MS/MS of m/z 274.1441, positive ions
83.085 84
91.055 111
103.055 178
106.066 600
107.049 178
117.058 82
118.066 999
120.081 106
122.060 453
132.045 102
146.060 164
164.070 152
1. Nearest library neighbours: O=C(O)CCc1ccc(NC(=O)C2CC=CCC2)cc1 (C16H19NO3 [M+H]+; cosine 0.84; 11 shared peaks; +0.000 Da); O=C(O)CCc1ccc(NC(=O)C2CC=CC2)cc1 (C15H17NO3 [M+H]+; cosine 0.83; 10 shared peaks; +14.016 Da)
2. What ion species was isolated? [M+H]+
3. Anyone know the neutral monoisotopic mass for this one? 273.1365
4. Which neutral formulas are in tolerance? C16H19NO3 (+1.2 ppm), C9H19N7OS (-1.3 ppm), C11H20ClN5O (+4.3 ppm), C14H16FN5 (-7.9 ppm); 13 CHNOPSFCl formulas within 10 ppm
5. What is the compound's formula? C16H19NO3
6. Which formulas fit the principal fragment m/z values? 164.070 C9H10NO2+; 146.060 C9H8NO+; 122.060 C7H8NO+; 118.066 C8H8N+; 107.049 C7H7O+; 106.066 C7H8N+; 103.055 C8H7+; 91.055 C7H7+
7. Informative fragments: 91.055 = benzyl/tropylium
8. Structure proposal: O=C(O)CCc1ccc(NC(=O)CC2C=CCC2)cc1
9. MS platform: Bruker timsTOF Pro 2
10. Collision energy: 40 eV
11. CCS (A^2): 169.1
